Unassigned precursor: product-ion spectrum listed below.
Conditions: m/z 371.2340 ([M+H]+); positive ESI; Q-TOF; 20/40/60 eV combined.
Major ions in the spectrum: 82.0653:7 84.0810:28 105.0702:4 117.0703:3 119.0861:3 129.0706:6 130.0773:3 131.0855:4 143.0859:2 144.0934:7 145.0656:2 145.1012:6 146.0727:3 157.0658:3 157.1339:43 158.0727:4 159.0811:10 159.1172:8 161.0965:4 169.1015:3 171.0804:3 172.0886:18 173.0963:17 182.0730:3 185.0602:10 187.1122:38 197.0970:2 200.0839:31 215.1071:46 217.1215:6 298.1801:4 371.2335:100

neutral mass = 370.2256
precursor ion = C22H31N2O3+
fragments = 215.1071 C14H15O2+, 200.0839 C13H12O2+, 187.1122 C13H15O+, 157.1339 C8H17N2O+, 84.0810 C5H10N+
diagnostic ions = 84.0810 = tetrahydropyridinium (piperidine type)
formula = C22H30N2O3
rdbe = 9
groups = amide, benzene ring, piperidine
smiles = C1C(C(=O)N2CCC(N(C)C(C)=O)CC2)C12CCOc1cc(C)c(C)cc12
